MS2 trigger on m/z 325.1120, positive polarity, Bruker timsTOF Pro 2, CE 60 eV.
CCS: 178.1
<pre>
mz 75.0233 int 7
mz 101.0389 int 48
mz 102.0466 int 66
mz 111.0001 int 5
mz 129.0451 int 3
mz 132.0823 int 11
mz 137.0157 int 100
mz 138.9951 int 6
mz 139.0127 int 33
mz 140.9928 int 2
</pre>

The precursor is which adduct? [M+H]+. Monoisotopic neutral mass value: 324.1041. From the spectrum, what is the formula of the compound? C16H18ClFN2O2. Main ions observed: 132.0823 C6H11FNO+, 111.0001 C6H4Cl+, 75.0233 C6H3+. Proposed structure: Cc1nc(CN2CC(F)CC2CO)oc1-c1ccc(Cl)cc1. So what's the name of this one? [(2S,4S)-1-{[5-(4-chlorophenyl)-4-methyl-1,3-oxazol-2-yl]methyl}-4-fluoropyrrolidin-2-yl]methanol.
